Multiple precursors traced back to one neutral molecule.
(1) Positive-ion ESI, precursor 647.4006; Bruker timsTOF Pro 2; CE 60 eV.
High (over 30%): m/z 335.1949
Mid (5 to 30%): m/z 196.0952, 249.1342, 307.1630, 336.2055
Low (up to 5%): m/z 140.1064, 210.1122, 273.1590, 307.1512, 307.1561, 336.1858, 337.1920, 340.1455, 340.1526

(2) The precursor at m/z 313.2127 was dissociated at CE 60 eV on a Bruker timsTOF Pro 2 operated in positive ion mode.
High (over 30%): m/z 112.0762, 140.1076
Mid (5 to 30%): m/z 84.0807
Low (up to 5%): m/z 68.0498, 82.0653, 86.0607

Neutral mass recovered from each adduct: 312.2057 from 647.4006 as [2M+Na]+, 312.2054 from 313.2127 as [M+H]+.
Formula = C16H28N2O4
Fragments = from the [2M+Na]+ precursor, 335.1949 C16H28N2NaO4+, 307.1630 C14H24N2NaO4+, 196.0952 C8H15NNaO3+, 140.1064 C8H14NO+
Smiles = O(CCO)C1CCCN(C(=O)C2(N3CCOCC3)CCC2)C1
